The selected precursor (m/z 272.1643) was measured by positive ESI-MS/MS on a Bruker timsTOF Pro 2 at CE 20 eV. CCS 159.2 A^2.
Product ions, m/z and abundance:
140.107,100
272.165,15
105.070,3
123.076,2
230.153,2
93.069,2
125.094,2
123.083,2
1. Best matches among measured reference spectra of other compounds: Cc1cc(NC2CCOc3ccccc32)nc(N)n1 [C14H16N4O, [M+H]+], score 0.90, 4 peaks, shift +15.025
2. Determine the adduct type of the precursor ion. [M+H-NH3]+
3. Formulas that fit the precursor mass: C17H24N2O2 (-0.7 ppm), C10H24N8S (-3.1 ppm), C12H24F4N2O (+3.8 ppm), C10H21FN8O (+4.6 ppm), C16H29ClO2 (-7.1 ppm); 11 CHNOPSFCl formulas within 10 ppm
4. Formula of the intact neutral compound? C17H24N2O2
5. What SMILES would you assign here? CC1(C)C(NC(=O)CC(N)c2ccccc2)C2CCOC21
